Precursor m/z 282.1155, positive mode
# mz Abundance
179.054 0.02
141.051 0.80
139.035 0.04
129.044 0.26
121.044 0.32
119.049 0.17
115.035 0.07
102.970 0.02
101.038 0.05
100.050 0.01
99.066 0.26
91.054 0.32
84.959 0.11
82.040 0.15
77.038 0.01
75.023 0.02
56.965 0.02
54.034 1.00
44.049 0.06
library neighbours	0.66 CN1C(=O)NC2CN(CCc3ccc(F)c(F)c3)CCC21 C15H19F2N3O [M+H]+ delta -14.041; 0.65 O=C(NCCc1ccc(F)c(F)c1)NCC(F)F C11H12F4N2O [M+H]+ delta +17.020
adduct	[M+H]+
candidate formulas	C12H21F2NS2 (-0.4 ppm), C14H19NO3S (-1.2 ppm), C12H13F2N5O (-2.1 ppm), C11H17F2NO5 (+2.6 ppm), C7H19N7OS2 (-3.7 ppm); 10 CHNOPSFCl formulas within 5 ppm
formula	C12H13F2N5O
smiles	CC(c1ccc(F)c(F)c1)n1cc(CNC(N)=O)nn1
instrument	Orbitrap ID-X
collision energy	NCE 60%
